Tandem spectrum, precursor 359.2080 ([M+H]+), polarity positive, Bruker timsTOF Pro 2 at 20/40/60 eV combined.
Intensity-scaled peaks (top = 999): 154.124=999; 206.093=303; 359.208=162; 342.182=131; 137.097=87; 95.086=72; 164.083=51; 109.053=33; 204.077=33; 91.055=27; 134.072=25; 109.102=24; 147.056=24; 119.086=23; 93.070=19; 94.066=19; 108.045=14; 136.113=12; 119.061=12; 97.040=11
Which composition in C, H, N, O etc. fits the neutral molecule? C19H26N4O3. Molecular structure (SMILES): Cc1nc(COc2ccc(NC(=O)CC3(CN)CCCCC3)cc2)no1.
